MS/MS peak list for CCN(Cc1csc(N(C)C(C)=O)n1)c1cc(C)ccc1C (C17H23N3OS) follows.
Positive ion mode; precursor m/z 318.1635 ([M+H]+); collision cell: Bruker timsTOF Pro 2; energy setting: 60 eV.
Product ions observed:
tall (> 30 %):
83.0609 100.0221 [C4H6NS+] 127.0328 [C5H7N2S+] 134.0968 [C9H12N+]
medium (5–30 %):
70.9956 73.0114 86.0063 [C3H4NS+] 105.0700 [C8H9+] 126.0014 [C5H4NOS+]
short (≤ 5 %):
120.0803 [C8H10N+] 171.1044
